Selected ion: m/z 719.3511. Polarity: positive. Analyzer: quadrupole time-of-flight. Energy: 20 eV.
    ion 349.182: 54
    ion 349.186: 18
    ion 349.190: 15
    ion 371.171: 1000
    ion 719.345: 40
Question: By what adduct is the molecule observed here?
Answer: [2M+Na]+
Question: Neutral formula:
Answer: C17H24N4O4
